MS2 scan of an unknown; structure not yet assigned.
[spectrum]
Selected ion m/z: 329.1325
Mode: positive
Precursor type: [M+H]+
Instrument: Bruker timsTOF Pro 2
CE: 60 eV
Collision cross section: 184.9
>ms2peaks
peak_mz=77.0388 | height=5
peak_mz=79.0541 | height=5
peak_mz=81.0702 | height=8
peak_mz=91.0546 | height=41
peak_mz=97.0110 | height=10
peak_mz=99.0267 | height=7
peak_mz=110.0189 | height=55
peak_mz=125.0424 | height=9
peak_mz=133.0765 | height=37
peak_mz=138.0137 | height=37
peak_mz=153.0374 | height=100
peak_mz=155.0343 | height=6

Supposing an [M+H]+ ion, M works out to 329.1325 - 1.0073 = 328.1252 Da.
Within 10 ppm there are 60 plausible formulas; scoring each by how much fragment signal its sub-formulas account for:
C15H21FN2O3S -1.4 ppm, 98%
C18H20N2O2S +2.1 ppm, 98%
C13H21ClN6S +4.7 ppm, 98%
C13H21ClN6S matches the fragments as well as C18H20N2O2S; still, the formula is C18H20N2O2S (+2.1 ppm, RDBE 10).
Assigned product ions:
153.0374 C8H9OS+, loss of C10H12N2O
138.0137 C7H6OS+, loss of C11H15N2O
133.0765 C8H9N2+, loss of C10H12O2S
110.0189 C6H6S+, loss of C12H15N2O2
91.0546 C7H7+, loss of C11H14N2O2S; benzyl/tropylium
The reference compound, CCc1sc(C(=O)Nc2ccc3c(c2)CCN3C(C)=O)cc1C, has the formula C18H20N2O2S.
